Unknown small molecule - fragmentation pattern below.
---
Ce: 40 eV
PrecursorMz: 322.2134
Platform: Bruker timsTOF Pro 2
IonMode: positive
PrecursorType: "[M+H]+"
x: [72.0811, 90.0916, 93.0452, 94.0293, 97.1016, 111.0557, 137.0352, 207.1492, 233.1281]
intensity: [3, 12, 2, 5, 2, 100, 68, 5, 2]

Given [M+H]+, one obtains M = 322.2134 - 1.0073 = 321.2061 Da.
10 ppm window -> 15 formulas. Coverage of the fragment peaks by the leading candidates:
C15H32NO4P -2.4 ppm, 97%
C17H27N3O3 +2.7 ppm, 100%
C15H24FN7 -5.0 ppm, 65%
Chosen: C17H27N3O3. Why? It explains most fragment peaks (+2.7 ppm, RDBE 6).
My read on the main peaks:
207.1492 C12H19N2O+, loss of C5H9NO2
137.0352 C6H5N2O2+, loss of C11H23NO
111.0557 C5H7N2O+, loss of C12H21NO2
94.0293 C5H4NO+, loss of C12H24N2O2
90.0916 C4H12NO+, loss of C13H16N2O2
72.0811 C4H10N+, loss of C13H18N2O3
Annotation: CC(CO)CNC(=O)Nc1ncccc1OCC1CCCCC1, C17H27N3O3
